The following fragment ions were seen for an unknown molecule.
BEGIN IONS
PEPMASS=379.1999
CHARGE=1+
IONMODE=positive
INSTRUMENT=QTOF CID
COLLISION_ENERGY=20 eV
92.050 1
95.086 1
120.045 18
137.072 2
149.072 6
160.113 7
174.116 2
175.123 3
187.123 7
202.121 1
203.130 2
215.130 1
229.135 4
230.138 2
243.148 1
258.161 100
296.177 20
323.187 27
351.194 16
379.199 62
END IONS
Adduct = [M+H]+
Formula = C19H22N8O
Smiles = c12ccc(N3CC4CCCC4(CNC(=O)c4ccncc4C)C3)nn1nnn2
